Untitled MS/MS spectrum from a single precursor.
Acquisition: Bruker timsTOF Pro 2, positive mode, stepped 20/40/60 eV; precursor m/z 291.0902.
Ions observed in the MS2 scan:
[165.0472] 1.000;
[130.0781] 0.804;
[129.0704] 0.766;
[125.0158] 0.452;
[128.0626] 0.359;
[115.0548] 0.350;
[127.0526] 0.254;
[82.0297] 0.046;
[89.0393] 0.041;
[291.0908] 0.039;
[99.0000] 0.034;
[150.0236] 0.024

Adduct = [M+H]+
Formula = C15H15ClN2O2
Smiles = o1nc(C)cc1C(=O)NC1CC(c2ccccc2Cl)C1
